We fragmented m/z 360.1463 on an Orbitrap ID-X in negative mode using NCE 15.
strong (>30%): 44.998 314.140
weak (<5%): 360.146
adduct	[M+HCOO]-
neutral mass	315.1471
formula	C18H21NO4
fragments	314.140 C18H20NO4-
neutral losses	CH2O2 (formic acid from the adduct) to 314.140
smiles	O=C(NCC(O)c1ccc(-c2ccco2)cc1)C1CCOCC1
